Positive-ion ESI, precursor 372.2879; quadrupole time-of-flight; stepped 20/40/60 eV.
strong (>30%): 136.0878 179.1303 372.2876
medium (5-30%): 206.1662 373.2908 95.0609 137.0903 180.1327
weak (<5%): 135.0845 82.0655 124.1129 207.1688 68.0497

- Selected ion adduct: [M+H]+
- Elemental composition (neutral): C20H33N7
- Double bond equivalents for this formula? 8
- Substructure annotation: tertiary amine; piperidine; pyrazole
- Report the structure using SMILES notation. CCN1CCCC(CN(C)Cc2nnc(C3CC3)n2C)C1c1cnn(C)c1
